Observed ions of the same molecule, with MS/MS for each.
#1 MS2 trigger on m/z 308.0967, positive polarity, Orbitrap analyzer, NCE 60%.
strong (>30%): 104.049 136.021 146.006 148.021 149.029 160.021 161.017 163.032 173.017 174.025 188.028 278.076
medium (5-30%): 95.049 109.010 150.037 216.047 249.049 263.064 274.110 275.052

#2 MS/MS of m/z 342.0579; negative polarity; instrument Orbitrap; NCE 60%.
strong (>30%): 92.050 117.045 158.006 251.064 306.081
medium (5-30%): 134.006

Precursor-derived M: 307.0894 from 308.0967 as [M+H]+, 307.0885 from 342.0579 as [M+Cl]-.
Neutral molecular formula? C16H13N5S
For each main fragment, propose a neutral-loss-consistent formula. from the [M+H]+ precursor, 275.052 C16H9N3S+, 216.047 C10H8N4S+, 136.021 C7H6NS+
Structural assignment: Nc1[nH]nc(Nc2ccccc2)c1-c1nc2ccccc2s1
